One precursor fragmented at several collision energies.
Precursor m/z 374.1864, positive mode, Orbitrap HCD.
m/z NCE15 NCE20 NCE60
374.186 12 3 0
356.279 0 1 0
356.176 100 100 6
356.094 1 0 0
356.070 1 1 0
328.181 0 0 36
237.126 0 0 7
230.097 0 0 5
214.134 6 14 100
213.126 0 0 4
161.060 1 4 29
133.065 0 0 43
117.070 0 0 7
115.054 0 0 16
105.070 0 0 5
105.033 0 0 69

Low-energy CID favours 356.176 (C23H22N3O+), whereas high-energy CID favours 214.134 (C13H16N3+).
Ionization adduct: [M+H]+. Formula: C23H23N3O2. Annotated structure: O=C(CCC(=O)c1ccccc1)Nc1ccccc1-c1cn2c(n1)CCCC2.
